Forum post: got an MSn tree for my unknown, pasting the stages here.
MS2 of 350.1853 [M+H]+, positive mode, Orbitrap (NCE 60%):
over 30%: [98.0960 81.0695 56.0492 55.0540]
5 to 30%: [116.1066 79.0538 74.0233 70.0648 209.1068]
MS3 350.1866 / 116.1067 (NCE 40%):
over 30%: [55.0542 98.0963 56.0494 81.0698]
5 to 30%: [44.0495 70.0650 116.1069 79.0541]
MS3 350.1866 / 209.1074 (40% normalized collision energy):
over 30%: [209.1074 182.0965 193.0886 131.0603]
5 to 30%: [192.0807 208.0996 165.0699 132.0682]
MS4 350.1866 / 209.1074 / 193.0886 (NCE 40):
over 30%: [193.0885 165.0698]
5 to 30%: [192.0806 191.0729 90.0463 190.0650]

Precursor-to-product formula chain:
C21H24N3O2+, minus C15H10N2O gives C6H14NO+
C21H24N3O2+, minus C7H11NO2 gives C14H13N2+, minus H2N gives C14H11N+
{"formula": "C21H23N3O2", "smiles": "C1CC(O)CN(C(=O)Nc2c(-c3ccccc3)[nH]c3ccccc23)C1C", "name": "rac-(2R,5S)-5-hydroxy-2-methyl-N-(2-phenyl-1H-indol-3-yl)piperidine-1-carboxamide"}
